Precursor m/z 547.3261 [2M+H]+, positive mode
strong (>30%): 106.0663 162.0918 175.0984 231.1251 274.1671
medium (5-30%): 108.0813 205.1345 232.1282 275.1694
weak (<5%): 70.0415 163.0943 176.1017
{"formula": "C14H19N5O", "smiles": "c1cc(Cn2cncn2)cc(NC(=O)C(C)C(C)N)c1", "instrument": "Bruker timsTOF Pro 2", "collision_energy": "20/40/60 eV combined", "ccs": "228.1"}
